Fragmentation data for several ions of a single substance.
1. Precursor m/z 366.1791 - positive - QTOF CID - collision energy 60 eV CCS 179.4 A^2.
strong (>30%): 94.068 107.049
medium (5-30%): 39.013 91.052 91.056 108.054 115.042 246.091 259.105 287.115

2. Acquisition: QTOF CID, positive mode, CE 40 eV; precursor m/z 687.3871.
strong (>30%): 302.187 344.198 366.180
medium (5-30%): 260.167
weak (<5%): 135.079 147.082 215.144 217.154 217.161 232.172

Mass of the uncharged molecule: 343.1899 from 366.1791 as [M+Na]+; 343.1899 from 687.3871 as [2M+H]+.
Question: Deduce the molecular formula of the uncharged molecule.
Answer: C19H25N3O3
Question: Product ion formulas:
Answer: from the [M+Na]+ precursor, 107.049 C7H7O+; 91.056 C7H7+
Question: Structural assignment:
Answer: CCOc1ccc(CCC2CCN(C(=O)c3noc(C)n3)CC2)cc1
